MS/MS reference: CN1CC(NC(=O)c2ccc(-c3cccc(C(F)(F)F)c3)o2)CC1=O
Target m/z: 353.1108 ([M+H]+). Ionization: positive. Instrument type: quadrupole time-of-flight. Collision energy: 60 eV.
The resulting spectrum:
239.032  4 = C12H6F3O2+, 183.042  47 = C10H6F3+, 98.060  100 = C5H8NO+, 70.066  4 = C4H8N+
